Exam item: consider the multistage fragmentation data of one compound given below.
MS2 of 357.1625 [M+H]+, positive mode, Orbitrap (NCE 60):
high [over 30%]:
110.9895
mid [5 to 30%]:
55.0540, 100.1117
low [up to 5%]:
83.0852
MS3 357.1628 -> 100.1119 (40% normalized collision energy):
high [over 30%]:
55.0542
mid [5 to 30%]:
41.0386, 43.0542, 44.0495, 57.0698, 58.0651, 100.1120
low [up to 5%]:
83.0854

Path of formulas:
C20H25N2O2S+ -(C14H11NO2S)-> C6H14N+
{"formula": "C20H24N2O2S", "smiles": "C(=O)(NC(Cc1ccccc1)C(=O)N1CC(C(C)C)C1)c1cccs1"}
